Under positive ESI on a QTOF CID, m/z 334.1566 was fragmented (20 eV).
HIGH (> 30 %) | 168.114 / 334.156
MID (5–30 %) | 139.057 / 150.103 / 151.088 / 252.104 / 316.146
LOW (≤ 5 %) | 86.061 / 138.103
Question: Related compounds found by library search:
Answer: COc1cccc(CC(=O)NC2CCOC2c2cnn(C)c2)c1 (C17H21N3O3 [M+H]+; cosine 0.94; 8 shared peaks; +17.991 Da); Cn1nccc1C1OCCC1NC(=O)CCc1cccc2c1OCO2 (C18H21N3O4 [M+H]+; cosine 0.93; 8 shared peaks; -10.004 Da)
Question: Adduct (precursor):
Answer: [M+H]+
Question: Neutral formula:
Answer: C17H20FN3O3
Question: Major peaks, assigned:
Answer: 316.146 C17H19FN3O2+, 252.104 C13H15FNO3+, 139.057 C8H8FO+, 86.061 C4H8NO+
Question: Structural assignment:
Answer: COc1ccc(CC(=O)NC2CCOC2c2ccnn2C)cc1F
